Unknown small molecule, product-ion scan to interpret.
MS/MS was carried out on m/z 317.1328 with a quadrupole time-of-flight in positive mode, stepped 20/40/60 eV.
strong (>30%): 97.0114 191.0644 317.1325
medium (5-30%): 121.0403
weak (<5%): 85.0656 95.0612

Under [M+H]+, neutral M equals 317.1328 - 1.0073 = 316.1255 Da.
Note: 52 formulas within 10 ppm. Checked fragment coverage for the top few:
C12H23F2O5P +1.3 ppm, 100%
C17H20N2O2S +3.1 ppm, 100%
C13H20N2O7 -4.8 ppm, 100%
Fragment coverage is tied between C17H20N2O2S and C13H20N2O7; the assignment is C17H20N2O2S (+3.1 ppm, RDBE 9).
Fragment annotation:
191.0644 C10H11N2S+, loss of C7H10O2
121.0403 C6H5N2O+, loss of C11H16OS
97.0114 C5H5S+, loss of C12H16N2O2
85.0656 C5H9O+, loss of C12H12N2OS
Output: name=2-(oxan-2-yl)-N-(pyridin-3-yl)-N-[(thiophen-3-yl)methyl]acetamide; formula=C17H20N2O2S; smiles=O=C(CC1CCCCO1)N(Cc1ccsc1)c1cccnc1
